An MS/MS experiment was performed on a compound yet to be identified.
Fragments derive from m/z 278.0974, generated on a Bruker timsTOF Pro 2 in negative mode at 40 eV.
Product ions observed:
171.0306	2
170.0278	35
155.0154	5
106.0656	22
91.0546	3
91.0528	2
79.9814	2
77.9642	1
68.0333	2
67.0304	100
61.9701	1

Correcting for [M-H]-, the parent compound comes out at 278.0974 + 1.0073 = 279.1047 Da.
Formula: C13H17N3O2S, +1.9 ppm, RDBE 7 (one of 24 candidates at 10 ppm).
Formulas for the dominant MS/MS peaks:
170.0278 C7H8NO2S-, loss of C6H8N2
91.0546 C7H7-, loss of C6H9N3O2S
67.0304 C3H3N2-, loss of C10H13NO2S
Solution: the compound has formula C13H17N3O2S and SMILES n1(CCCNS(=O)(=O)c2ccc(C)cc2)ccnc1.
